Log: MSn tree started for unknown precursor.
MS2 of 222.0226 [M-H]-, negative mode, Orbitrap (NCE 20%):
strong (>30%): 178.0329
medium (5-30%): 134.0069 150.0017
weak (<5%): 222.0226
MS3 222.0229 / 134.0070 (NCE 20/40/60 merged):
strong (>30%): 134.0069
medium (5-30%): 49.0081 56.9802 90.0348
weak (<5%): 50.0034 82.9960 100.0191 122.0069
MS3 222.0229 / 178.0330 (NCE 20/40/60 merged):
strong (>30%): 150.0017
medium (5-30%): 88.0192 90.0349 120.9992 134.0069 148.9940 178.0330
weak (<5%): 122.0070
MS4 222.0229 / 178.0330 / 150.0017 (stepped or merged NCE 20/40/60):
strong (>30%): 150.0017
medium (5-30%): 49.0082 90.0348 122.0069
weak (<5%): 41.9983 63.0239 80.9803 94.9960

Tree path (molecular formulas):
C10H8NO3S-, minus C3H4O3 gives C7H4NS-
C10H8NO3S-, minus CO2 gives C9H8NOS-, minus C2H4 gives C7H4NOS-
- Composition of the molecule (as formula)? C10H9NO3S
- Compound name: 4-Ethoxythieno[2,3-b]pyridine-2-carboxylic acid
- Structure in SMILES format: CCOc1ccnc2sc(C(=O)O)cc12
